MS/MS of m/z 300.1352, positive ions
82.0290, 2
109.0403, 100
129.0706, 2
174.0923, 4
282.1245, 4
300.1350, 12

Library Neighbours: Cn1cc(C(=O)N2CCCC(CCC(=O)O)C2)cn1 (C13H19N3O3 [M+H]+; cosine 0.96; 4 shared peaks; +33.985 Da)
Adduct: [M+H]+
Candidate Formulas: C11H20F3N3OS (0.0 ppm), C16H17N3O3 (+3.1 ppm), C14H14FN7 (-5.2 ppm), C11H26ClN3S2 (+7.5 ppm), C16H20ClF2N (+9.0 ppm); 31 CHNOPSFCl formulas within 10 ppm
Formula: C16H17N3O3
Precursor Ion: C16H18N3O3+
Fragments: 282.1245 C16H16N3O2+, 174.0923 C11H12NO+, 109.0403 C5H5N2O+
Rdbe: 10
Smiles: Cn1cc(C(=O)N2CC(C(=O)O)C(c3ccccc3)C2)cn1
Name: rac-(3R,4R)-1-(1-methyl-1H-pyrazole-4-carbonyl)-4-phenylpyrrolidine-3-carboxylic acid
Instrument: Bruker timsTOF Pro 2
Collision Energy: 20/40/60 eV combined
Ccs: 171.5
